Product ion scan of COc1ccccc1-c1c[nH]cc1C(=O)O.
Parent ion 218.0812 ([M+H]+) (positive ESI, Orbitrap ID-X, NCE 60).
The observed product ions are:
MZ | Height | ion
:--- | :--- | :---
102.0461 | 27 | 
115.0540 | 14 | 
129.0571 | 16 | C9H7N+
130.0411 | 11 | 
130.0649 | 11 | C9H8N+
142.0412 | 29 | C10H6O+
143.0728 | 8 | C10H9N+
144.0806 | 8 | C10H10N+
145.0646 | 10 | 
157.0520 | 27 | C10H7NO+
158.0360 | 9 | 
185.0470 | 100 | C11H7NO2+
